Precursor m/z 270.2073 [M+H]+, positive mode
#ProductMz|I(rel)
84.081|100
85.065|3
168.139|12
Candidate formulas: C15H27NO3 (+3.5 ppm), C13H24FN5 (-5.8 ppm), C8H24FN7O2 (+9.2 ppm). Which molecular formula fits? C15H27NO3. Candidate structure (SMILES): CC(C)CC(=O)N1CCC(OCC2CCCO2)CC1. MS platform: Bruker timsTOF Pro 2. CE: 40 eV. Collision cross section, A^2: 161.8.
